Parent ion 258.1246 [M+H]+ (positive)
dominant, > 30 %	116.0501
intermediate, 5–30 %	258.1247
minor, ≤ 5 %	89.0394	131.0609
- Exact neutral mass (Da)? 257.1164
- Neutral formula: C14H15N3O2
- Proposed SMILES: CC(C)(C)c1noc(=O)n1Cc1cccc(C#N)c1
- Chemical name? 3-[(3-tert-butyl-5-oxo-4,5-dihydro-1,2,4-oxadiazol-4-yl)methyl]benzonitrile
- Which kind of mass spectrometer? Bruker timsTOF Pro 2
- Which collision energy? 20 eV
- CCS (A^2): 161.8
